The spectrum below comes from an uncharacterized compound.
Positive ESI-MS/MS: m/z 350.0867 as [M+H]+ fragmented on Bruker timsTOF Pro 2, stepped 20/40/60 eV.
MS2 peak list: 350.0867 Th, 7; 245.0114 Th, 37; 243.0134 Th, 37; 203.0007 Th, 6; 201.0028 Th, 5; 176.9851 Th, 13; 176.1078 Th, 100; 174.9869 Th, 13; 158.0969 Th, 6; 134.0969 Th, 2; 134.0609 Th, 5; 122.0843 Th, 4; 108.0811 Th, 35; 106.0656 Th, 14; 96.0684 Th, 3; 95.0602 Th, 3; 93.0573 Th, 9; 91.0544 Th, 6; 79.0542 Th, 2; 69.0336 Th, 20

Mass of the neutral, [M+H]+ basis: 350.0867 - 1.0073 = 349.0794 Da
The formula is C16H20BrN3O (+1.3 ppm, RDBE 8).
Interpreting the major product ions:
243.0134 C9H12BrN2O+, loss of C7H9N
176.1078 C11H14NO+, loss of C5H7BrN2
174.9869 C5H8BrN2+, loss of C11H13NO
158.0969 C11H12N+, loss of C5H9BrN2O
108.0811 C7H10N+, loss of C9H11BrN2O
106.0656 C7H8N+, loss of C9H13BrN2O
93.0573 C6H7N+, loss of C10H14BrN2O
91.0544 C7H7+, loss of C9H14BrN3O
69.0336 C4H5O+, loss of C12H16BrN3
These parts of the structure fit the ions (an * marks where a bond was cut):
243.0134 *C(=O)CC(C)n1nc(C)c(Br)c1C
176.1078 *C(C)CC(=O)Nc1ccc(C)cc1
174.9869 *n1nc(C)c(Br)c1C
108.0811 *Nc1ccc(C)cc1
Conclusion: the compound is Cc1ccc(NC(=O)CC(C)n2nc(C)c(Br)c2C)cc1, formula C16H20BrN3O.
Stereochemistry: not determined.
